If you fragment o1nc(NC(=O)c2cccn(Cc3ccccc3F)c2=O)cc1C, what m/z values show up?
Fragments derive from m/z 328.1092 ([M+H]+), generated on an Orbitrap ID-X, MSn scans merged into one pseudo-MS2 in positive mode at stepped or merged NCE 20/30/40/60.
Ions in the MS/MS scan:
abundant, above 30% of base peak: 109.0446, 230.0613, 248.0717
less abundant, 5-30%: 57.0134, 83.0290, 328.1093
low abundance, below 5%: 59.0291, 63.0228
